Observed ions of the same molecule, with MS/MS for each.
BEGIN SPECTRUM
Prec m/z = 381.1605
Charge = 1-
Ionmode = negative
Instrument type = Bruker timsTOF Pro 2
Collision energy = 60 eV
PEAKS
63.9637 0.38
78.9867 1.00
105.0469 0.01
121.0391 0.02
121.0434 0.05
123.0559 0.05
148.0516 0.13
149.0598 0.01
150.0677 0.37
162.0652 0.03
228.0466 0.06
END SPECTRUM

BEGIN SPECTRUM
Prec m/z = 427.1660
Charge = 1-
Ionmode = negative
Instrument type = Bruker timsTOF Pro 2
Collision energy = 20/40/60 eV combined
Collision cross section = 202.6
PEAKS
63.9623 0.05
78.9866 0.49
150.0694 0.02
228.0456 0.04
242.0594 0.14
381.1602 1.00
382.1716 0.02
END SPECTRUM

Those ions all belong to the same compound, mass 382.1678 from 381.1605 as [M-H]-; 382.1678 from 427.1660 as [M+HCOO]-.
formula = C17H26N4O4S
fragments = from the [M-H]- precursor, 150.0677 C7H8N3O-; 148.0516 C7H6N3O-; 123.0559 C6H7N2O-; 78.9867 CH3O2S-; 63.9637 O2S-
smiles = CC1CCC(NC(=O)Cn2cnc3c(c2=O)CCN(S(C)(=O)=O)C3)CC1
